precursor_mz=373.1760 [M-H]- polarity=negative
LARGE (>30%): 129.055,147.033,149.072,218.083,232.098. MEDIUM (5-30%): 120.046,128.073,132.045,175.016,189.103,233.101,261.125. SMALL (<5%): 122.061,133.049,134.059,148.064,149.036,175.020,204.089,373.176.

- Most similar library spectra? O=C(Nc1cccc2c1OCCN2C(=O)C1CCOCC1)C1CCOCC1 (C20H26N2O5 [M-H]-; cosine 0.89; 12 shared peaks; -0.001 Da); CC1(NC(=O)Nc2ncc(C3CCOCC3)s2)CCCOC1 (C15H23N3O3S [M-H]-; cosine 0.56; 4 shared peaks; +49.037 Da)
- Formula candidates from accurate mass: C17H30ClF3O3 (-0.8 ppm), C13H23FN8O4 (+1.7 ppm), C20H26N2O5 (-2.4 ppm), C13H24ClFN10 (-6.7 ppm); 74 CHNOPSFCl formulas within 10 ppm
- Anyone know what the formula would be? C20H26N2O5
- SMILES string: O=C(CC1CCOC1)Nc1cccc2c1OCCN2C(=O)CC1CCOC1
- Which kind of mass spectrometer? Bruker timsTOF Pro 2
- CE: 40 eV
- Collision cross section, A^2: 195.9
